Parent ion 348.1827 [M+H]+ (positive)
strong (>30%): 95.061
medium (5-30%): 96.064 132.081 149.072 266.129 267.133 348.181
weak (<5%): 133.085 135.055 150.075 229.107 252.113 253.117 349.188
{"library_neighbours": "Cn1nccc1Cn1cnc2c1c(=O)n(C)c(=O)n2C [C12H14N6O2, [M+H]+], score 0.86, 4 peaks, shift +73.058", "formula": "C20H21N5O", "rdbe": "13", "smiles": "CN(Cc1cnn(C)c1)c1ncccc1C(=O)N1CCc2ccccc21", "instrument": "Bruker timsTOF Pro 2", "collision_energy": "20 eV", "ccs": "184.3"}
